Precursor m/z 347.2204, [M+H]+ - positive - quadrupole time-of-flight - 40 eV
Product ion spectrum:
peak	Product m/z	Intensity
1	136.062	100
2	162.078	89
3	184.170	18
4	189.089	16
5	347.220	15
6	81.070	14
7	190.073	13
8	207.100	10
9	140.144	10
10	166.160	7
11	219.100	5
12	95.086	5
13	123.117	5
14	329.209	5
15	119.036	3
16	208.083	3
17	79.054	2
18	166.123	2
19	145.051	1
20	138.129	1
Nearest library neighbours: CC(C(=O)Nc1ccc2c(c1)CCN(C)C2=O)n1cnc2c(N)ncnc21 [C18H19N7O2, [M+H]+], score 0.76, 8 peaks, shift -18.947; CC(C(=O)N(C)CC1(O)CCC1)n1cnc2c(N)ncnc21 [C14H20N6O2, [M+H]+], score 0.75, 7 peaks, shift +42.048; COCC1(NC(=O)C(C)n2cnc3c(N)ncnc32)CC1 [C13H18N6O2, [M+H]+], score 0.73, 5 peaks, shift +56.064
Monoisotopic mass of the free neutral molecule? 346.2117
Formulas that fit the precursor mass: C17H26N6O2 (+4.0 ppm), C22H28F2O (+6.6 ppm), C16H30N2O6 (+7.9 ppm), C19H35ClOS (+9.8 ppm); 27 CHNOPSFCl formulas within 10 ppm
Formula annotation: C17H26N6O2
Best-matching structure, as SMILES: CC(C(=O)NCC1(CCO)CCCCC1)n1cnc2c(N)ncnc21
